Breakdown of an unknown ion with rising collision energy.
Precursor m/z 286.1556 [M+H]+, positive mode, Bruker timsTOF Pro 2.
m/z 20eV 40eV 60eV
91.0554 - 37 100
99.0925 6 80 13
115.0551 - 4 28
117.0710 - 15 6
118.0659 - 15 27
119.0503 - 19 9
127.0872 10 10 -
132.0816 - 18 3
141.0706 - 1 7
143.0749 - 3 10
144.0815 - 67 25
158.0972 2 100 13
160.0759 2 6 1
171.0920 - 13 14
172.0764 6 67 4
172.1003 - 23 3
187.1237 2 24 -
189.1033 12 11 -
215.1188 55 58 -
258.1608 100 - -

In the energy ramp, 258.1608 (C15H20N3O+) starts as the base peak and 91.0554 (C7H7+) ends as it.
{"formula": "C16H19N3O2", "smiles": "Cc1ccc(-c2cc(CN3CCNC(=O)C3C)on2)cc1", "name": "3-methyl-4-{[3-(4-methylphenyl)-1,2-oxazol-5-yl]methyl}piperazin-2-one"}
